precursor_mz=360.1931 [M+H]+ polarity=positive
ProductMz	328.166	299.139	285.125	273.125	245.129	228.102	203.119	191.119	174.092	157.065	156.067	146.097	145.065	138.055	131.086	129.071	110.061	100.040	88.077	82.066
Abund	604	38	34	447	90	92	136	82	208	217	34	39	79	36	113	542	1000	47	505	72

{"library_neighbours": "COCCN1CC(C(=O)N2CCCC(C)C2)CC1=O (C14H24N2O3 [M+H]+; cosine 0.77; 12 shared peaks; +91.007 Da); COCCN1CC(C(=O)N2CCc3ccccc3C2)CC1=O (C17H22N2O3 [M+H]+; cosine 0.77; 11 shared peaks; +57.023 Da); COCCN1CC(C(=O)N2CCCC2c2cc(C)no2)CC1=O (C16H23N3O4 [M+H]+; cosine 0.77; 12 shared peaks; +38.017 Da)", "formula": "C19H25N3O4", "precursor_ion": "C19H26N3O4+", "neutral_losses": "CH4O (methanol) to 328.166", "smiles": "COCCN1CC(C(=O)N2CC(C(N)=O)C(c3ccccc3)C2)CC1=O", "instrument": "Bruker timsTOF Pro 2", "collision_energy": "40 eV", "ccs": "187.3"}
